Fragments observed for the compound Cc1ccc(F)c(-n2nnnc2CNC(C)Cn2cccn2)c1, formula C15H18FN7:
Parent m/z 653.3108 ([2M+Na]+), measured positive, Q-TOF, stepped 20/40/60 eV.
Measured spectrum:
[160.0863]=18.7
[161.0829]=3.1 C8H9N4+
[338.1512]=100.0 C15H18FN7Na+
